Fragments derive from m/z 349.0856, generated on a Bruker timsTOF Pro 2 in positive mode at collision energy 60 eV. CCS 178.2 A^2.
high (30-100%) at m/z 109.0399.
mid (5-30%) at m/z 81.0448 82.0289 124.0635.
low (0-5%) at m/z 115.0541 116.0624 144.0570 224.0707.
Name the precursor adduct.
[M+H]+
Elemental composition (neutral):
C16H16N2O5S
Resolved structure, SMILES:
COc1ccc(NS(=O)(=O)c2cc(C(=O)O)cc3c2CCC3)cn1
